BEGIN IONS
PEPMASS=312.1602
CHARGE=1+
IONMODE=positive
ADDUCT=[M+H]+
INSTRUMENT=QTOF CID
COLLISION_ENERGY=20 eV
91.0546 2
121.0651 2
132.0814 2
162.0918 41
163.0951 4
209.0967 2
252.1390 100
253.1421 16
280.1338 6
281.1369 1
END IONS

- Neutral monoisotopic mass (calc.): 311.1521
- Which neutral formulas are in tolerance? C10H23FN5O3P (+2.2 ppm), C19H21NO3 (+2.5 ppm), C14H22ClN5O (+5.3 ppm); 27 CHNOPSFCl formulas within 10 ppm
- Which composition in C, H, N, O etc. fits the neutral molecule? C19H21NO3
- Assign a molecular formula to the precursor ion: C19H22NO3+
- Write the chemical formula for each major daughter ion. 280.1338 C18H18NO2+; 252.1390 C17H18NO+; 162.0918 C10H12NO+
- Determine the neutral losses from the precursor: CH4O (methanol) to 280.1338
- Unsaturation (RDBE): 10
- Deduced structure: COC(C(=O)N1CCOc2ccc(C)cc2C1)c1ccccc1
- State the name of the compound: 2-methoxy-1-(7-methyl-2,3,4,5-tetrahydro-1,4-benzoxazepin-4-yl)-2-phenylethan-1-one
